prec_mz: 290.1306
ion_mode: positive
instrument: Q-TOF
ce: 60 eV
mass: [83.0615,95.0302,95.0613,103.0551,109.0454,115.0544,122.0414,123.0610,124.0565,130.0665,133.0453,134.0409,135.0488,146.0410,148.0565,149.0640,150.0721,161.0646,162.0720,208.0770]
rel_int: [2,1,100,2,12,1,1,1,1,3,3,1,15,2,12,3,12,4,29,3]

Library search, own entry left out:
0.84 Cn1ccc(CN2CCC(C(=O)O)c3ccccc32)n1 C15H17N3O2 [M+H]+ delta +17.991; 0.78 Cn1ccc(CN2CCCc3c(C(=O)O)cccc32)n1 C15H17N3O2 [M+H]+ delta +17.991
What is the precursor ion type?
[M+H]+
Neutral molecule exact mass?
289.1227
Which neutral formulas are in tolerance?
C17H20ClNO (-0.1 ppm), C15H16FN3O2 (+2.3 ppm), C12H20ClF4N (+4.4 ppm), C10H17ClFN7 (+5.3 ppm), C9H21ClFN3O4 (+9.9 ppm); 25 CHNOPSFCl formulas within 10 ppm
Molecular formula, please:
C15H16FN3O2
Telltale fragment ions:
109.0454 = fluorobenzyl
Which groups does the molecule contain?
carboxylic acid; aniline nitrogen; benzene ring; imidazole; aryl fluoride
Connectivity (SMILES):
Cn1ccnc1CN1CC(C(=O)O)Cc2cc(F)ccc21
